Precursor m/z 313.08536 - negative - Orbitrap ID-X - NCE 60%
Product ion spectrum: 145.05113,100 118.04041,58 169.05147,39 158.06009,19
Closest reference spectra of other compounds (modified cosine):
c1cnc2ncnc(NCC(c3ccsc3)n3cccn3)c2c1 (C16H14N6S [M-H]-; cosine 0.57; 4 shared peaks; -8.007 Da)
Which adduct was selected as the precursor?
[M-H]-
So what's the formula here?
C16H15ClN4O
Which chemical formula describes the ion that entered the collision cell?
C16H14ClN4O-
Formula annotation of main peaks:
169.05147 C9H5N4-; 145.05113 C7H5N4-
Identify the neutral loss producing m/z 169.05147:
C7H9ClO
SMILES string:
c1ccc2c(NCC(OC)c3ccccc3Cl)ncnc2n1
